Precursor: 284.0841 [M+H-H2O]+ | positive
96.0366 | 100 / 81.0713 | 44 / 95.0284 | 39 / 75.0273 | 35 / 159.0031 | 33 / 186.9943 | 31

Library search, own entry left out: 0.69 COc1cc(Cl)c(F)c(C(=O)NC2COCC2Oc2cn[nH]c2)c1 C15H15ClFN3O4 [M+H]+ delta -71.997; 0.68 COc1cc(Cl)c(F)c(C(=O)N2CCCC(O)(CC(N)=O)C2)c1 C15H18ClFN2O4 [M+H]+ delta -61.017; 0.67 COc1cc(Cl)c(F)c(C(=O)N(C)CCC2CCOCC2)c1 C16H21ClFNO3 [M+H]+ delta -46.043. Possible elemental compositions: C12H13F2N3O4 (-0.1 ppm), C14H17ClFNO3 (-2.4 ppm), C10H21ClFN3S2 (+8.1 ppm); 47 CHNOPSFCl formulas within 10 ppm. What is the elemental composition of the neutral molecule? C14H17ClFNO3. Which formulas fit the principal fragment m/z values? 96.0366 C6H5F+; 95.0284 C6H4F+; 81.0713 C6H9+. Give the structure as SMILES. COc1cc(Cl)c(F)c(C(=O)NCC2CCCC2O)c1. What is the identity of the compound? 3-chloro-2-fluoro-N-{[(1S,2R)-2-hydroxycyclopentyl]methyl}-5-methoxybenzamide. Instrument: Bruker timsTOF Pro 2. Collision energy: 60 eV. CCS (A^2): 162.2.
